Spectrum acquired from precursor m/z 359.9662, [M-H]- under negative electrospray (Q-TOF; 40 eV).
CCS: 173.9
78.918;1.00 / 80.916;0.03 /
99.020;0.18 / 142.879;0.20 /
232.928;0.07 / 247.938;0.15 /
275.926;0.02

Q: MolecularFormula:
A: C11H12BrN3O4S
Q: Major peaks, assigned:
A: 247.938 C7H7BrNO2S-, 99.020 C3H3N2O2-, 78.918 Br-
Q: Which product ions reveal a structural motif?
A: 78.918 = bromide
Q: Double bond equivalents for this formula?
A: 7
Q: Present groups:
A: sulfonamide, benzene ring, aryl bromide
Q: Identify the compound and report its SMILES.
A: c1(=O)nc(CCNS(=O)(=O)c2cc(C)ccc2Br)[nH]o1
